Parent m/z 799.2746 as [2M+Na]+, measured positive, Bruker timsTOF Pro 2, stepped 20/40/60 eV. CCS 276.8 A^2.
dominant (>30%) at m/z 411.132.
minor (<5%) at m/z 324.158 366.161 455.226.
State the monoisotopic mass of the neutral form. 388.1423
Q: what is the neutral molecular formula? C23H20N2O4
Main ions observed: 411.132 C23H20N2NaO4+
